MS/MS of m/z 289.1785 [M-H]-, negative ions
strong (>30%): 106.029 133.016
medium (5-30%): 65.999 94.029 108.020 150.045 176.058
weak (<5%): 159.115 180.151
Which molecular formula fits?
C14H22N6O
Precursor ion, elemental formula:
C14H21N6O-
Predicted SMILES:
O=c1nc(NC(C)CN2CCC(C)CC2)[nH]c2[nH]ncc12
MS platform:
Bruker timsTOF Pro 2
Energy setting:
60 eV
CCS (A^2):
176.6
